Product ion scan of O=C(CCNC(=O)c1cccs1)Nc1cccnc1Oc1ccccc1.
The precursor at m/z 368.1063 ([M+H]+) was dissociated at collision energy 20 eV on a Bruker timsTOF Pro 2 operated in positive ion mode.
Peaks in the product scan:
**over 30%** 182.027 [C8H8NO2S+]; 187.087 [C11H11N2O+]
**5 to 30%** 110.990 [C5H3OS+]; 140.017 [C6H6NOS+]; 368.107 [C19H18N3O3S+]
**up to 5%** 184.025; 241.097 [C14H13N2O2+]
Ion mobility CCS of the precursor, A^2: 186.3
